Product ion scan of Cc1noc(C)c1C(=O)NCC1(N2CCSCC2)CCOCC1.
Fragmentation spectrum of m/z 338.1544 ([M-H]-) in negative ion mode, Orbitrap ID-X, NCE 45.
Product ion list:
LARGE (above 30% of base peak):
96.045; 278.151
MEDIUM (5-30%):
41.998; 96.081; 112.040; 139.051; 151.051; 152.058; 181.098; 205.098; 221.129; 235.108
SMALL (below 5%):
46.996; 55.018; 68.050; 138.043; 153.066; 248.140; 338.153
